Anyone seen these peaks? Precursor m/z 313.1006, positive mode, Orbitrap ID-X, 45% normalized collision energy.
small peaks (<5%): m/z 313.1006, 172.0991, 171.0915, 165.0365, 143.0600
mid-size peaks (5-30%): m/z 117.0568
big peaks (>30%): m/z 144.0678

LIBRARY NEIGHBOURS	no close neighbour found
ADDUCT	[M+H]+
CANDIDATE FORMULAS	C17H16N2O2S (+0.2 ppm), C17H13F5 (-1.3 ppm), C8H16F4N2O6 (-3.6 ppm); 26 CHNOPSFCl formulas within 5 ppm
FORMULA	C17H16N2O2S
SMILES	Cc1ccc(S(=O)(=O)Nc2cnc3ccccc3c2)cc1C
